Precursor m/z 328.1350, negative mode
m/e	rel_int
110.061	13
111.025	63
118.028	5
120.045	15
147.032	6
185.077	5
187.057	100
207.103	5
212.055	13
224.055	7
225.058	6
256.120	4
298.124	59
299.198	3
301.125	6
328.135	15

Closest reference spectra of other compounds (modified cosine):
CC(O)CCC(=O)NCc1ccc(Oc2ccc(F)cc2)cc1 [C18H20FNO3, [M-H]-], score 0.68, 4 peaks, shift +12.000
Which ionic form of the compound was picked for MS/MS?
[M-H]-
Molecular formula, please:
C19H20FNO3
Q: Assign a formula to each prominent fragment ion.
298.124 C18H17FNO2-, 187.057 C12H8FO-, 120.045 C7H6NO-, 111.025 C6H4FO-, 110.061 C6H8NO-
What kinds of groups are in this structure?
amide; benzene ring; aryl fluoride
Structural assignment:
c1(Oc2ccc(F)cc2)ccc(CNC(=O)C2CCOCC2)cc1
Which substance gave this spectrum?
N-{[4-(4-fluorophenoxy)phenyl]methyl}oxane-4-carboxamide
Which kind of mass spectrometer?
Bruker timsTOF Pro 2
Energy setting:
40 eV
Collision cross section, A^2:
188.4
